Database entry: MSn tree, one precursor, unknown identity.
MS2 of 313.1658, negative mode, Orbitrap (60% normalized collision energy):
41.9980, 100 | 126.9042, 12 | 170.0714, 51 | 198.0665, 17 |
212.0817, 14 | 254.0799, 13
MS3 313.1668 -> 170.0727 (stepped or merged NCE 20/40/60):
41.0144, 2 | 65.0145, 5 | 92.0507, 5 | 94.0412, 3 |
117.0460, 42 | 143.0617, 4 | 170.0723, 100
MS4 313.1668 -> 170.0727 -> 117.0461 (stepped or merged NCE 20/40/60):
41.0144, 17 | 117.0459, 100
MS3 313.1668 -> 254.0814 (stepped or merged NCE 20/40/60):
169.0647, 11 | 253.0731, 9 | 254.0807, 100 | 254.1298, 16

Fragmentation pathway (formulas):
C17H21N4O2- -(C7H13NO2)-> C10H8N3- -(C3H3N)-> C7H5N2-
Question: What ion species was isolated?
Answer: [M-H]-
Question: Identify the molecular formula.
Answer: C17H22N4O2
Question: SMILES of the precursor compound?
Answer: CCC(C)C(CO)NC(=O)c1cccc(Nc2ncccn2)c1
